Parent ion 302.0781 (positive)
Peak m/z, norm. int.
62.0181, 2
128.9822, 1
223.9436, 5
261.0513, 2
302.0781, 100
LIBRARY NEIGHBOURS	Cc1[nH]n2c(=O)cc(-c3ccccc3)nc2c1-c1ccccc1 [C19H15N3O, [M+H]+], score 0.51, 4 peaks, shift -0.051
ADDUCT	[M+H]+
NEUTRAL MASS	301.0707
FORMULA	C15H15N3S2
SMILES	Cc1ccc(Nc2nc(-c3sc(C)nc3C)cs2)cc1
INSTRUMENT	Orbitrap ID-X
COLLISION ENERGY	NCE 20%
